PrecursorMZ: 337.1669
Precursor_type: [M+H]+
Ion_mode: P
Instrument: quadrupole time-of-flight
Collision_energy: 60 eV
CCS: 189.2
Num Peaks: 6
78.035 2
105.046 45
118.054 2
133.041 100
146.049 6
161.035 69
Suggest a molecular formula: C19H20N4O2
Elucidated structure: c1(C(=O)NCc2cccc(C)n2)ccc2c(c1)[nH]c(=O)n2CC1CC1
